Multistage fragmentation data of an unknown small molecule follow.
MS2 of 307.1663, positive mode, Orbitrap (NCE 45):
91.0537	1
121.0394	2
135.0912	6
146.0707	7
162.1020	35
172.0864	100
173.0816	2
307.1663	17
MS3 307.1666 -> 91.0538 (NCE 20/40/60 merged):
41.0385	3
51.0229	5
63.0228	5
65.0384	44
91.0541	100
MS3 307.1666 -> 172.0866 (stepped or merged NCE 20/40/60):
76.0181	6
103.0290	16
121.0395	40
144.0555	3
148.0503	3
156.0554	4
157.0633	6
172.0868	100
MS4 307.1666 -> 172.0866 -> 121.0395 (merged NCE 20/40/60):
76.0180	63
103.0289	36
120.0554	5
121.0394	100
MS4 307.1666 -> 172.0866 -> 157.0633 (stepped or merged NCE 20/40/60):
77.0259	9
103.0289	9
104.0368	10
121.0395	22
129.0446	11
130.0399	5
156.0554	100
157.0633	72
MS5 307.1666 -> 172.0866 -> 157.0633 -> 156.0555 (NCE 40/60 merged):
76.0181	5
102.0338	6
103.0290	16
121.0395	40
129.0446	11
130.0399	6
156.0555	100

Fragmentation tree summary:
C17H19N6+ -(C7H9N3)-> C10H10N3+ -(CH3)-> C9H7N3+ -(H)-> C9H6N3+
Adduct	[M+H]+
Formula	C17H18N6
Smiles	C1CC1c1cc(N2CCN(c3cc(C#N)ccn3)CC2)ncn1
